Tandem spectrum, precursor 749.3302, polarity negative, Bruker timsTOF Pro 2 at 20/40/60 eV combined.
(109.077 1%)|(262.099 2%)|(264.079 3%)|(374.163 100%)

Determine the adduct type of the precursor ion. [2M-H]-. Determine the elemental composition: C21H21N5O2. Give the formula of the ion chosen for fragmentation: C42H41N10O4-. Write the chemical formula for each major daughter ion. 374.163 C21H20N5O2-. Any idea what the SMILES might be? O=C(c1cccnc1)N1CCc2cc(NC(=O)c3cc(CCC)n[nH]3)ccc21.
